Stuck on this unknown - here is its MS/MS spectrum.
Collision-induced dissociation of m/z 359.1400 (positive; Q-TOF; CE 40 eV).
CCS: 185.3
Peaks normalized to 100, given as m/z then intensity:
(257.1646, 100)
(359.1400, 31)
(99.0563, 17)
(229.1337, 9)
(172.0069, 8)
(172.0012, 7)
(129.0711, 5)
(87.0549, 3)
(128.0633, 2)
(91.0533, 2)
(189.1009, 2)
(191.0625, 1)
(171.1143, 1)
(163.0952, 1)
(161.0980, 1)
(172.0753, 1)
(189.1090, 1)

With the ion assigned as [M+Na]+, the free molecule has mass 359.1400 - 22.9892 = 336.1508.
Accurate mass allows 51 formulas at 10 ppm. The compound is C17H24N2O3S (0.0 ppm, 7 rings plus double bonds).
Interpretation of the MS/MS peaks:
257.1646 C16H21N2O+, loss of CH3NaO2S
229.1337 C14H17N2O+, loss of C3H7NaO2S
172.0069 C6H6NO3S+, loss of C11H18NNa
99.0563 C4H7N2O+, loss of C13H17NaO2S
87.0549 C3H7N2O+, loss of C14H17NaO2S
Explained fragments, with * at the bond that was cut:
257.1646 *CCNC(=O)N1CC(c2ccccc2)C2(CCC2)C1
229.1337 *NC(=O)N1CC(c2ccccc2)C2(CCC2)C1
The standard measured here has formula C17H24N2O3S and structure CS(=O)(=O)CCNC(=O)N1CC(c2ccccc2)C2(CCC2)C1.
